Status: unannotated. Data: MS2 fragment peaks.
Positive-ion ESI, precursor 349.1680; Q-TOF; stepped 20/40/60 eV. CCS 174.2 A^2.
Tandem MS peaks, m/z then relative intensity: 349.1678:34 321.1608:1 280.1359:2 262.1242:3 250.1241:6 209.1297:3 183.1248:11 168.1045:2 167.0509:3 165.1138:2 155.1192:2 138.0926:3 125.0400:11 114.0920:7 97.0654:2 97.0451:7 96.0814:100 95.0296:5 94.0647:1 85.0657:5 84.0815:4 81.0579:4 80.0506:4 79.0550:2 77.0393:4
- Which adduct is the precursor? [M+H]+
- Top-ranked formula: C17H21FN4O3
- Canonical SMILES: O=C(CCOc1ccccc1F)N1CCCC(O)(Cn2ccnn2)C1
